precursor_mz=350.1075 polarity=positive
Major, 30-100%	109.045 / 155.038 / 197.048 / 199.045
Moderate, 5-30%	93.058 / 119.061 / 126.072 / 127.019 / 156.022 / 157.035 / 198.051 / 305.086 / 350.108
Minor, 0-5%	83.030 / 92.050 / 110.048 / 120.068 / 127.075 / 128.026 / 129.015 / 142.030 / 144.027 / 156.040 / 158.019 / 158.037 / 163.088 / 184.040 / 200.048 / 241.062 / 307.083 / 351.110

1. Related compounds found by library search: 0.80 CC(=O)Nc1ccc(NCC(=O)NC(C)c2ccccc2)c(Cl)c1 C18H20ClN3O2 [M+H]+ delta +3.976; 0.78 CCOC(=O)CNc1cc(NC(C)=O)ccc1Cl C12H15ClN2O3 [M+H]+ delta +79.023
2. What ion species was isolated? [M+H]+
3. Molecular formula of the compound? C17H17ClFN3O2
4. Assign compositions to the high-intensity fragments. 156.022 C7H7ClNO+; 126.072 C7H9FN+; 119.061 C7H7N2+; 109.045 C7H6F+; 92.050 C6H6N+
5. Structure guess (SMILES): CC(=O)Nc1ccc(NCC(=O)NCc2ccccc2F)c(Cl)c1
6. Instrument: Bruker timsTOF Pro 2
7. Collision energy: 20/40/60 eV combined
8. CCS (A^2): 187.6
